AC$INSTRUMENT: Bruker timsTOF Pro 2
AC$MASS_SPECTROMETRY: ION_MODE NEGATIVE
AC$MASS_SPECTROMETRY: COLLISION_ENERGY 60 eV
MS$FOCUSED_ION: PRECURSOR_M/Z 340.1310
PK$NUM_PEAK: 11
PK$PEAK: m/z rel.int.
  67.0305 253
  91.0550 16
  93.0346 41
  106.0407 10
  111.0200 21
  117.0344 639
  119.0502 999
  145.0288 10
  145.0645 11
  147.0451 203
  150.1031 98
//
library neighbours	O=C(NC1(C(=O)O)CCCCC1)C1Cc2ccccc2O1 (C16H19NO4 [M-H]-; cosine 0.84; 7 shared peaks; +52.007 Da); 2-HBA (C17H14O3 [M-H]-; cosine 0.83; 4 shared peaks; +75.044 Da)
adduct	[M-H]-
formula	C18H19N3O4
precursor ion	C18H18N3O4-
fragments	150.1031 C8H12N3-; 147.0451 C9H7O2-; 119.0502 C8H7O-; 117.0344 C8H5O-; 93.0346 C6H5O-; 67.0305 C3H3N2-
groups	carboxylic acid, amide, benzene ring, piperidine, pyrazole
smiles	O=C(O)c1cnn(C2CCN(C(=O)C3COc4ccccc43)CC2)c1
